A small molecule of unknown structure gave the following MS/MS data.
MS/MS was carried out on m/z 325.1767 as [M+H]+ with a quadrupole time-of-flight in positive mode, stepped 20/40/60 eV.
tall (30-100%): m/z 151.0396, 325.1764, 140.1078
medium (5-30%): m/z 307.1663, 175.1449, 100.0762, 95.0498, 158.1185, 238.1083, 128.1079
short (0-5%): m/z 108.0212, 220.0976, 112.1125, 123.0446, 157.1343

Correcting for [M+H]+, the parent compound comes out at 325.1767 - 1.0073 = 324.1694 Da.
Only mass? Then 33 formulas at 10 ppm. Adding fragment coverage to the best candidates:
C16H24N2O5 +2.8 ppm, 100%
C14H26F2N2O2S +3.4 ppm, 97%
C10H25N6O4P +6.0 ppm, 55%
Final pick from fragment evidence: C16H24N2O5, at +2.8 ppm, RDBE 6.
Reading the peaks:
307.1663 C16H23N2O4+, loss of water (H2O)
238.1083 C12H16NO4+, loss of morpholine (C4H9NO)
175.1449 C8H19N2O2+, loss of C8H6O3
158.1185 C8H16NO2+, loss of C8H9NO3
151.0396 C8H7O3+, loss of C8H18N2O2
140.1078 C8H14NO+, loss of C8H11NO4
128.1079 C7H14NO+, loss of C9H11NO4
100.0762 C5H10NO+, loss of C11H15NO4; methylene-morpholinium
95.0498 C6H7O+, loss of C10H18N2O4
Give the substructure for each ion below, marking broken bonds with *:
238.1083 *CC(C)(O)CNC(=O)c1ccc(OC)cc1O
175.1449 *NCC(C)(O)CN1CCOCC1
158.1185 *CC(C)(O)CN1CCOCC1
151.0396 *C(=O)c1ccc(OC)cc1O
Matched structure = 2-hydroxy-N-[2-hydroxy-2-methyl-3-(morpholin-4-yl)propyl]-4-methoxybenzamide, C16H24N2O5, N1(CC(C)(O)CNC(=O)c2ccc(OC)cc2O)CCOCC1
